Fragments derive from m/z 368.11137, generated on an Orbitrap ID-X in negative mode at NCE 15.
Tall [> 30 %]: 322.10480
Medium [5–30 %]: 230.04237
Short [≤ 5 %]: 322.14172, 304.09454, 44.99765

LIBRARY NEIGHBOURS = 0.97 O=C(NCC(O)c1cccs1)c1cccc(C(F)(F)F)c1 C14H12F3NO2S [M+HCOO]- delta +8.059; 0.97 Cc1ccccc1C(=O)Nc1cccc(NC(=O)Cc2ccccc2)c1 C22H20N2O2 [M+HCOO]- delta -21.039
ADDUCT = [M+HCOO]-
CANDIDATE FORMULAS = C17H16F3NO2 (-0.5 ppm), C7H14F5N7O2 (+0.8 ppm), C13H22ClNO6 (-1.2 ppm), C12H17ClF3N5 (+2.2 ppm), C13H23FNO3PS (+3.5 ppm); 28 CHNOPSFCl formulas within 5 ppm
FORMULA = C17H16F3NO2
NEUTRAL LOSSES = CH2O2 (formic acid from the adduct) to 322.10480
GROUPS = amide, alcohol, benzene ring, trifluoromethyl
NAME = N-(2-hydroxy-3-phenylpropyl)-3-(trifluoromethyl)benzamide
SMILES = O=C(NCC(O)Cc1ccccc1)c1cccc(C(F)(F)F)c1
